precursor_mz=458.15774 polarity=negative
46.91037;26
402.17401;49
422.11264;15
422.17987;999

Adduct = [M+Cl]-
Neutral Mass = 423.1882
Formula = C20H24F3N5O2
Smiles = CC1CCCCN1CC(=O)Nc1ccc(F)c(NC(=O)c2cnn(C)c2C(F)F)c1
Instrument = Orbitrap ID-X
Collision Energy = 20% (normalized)
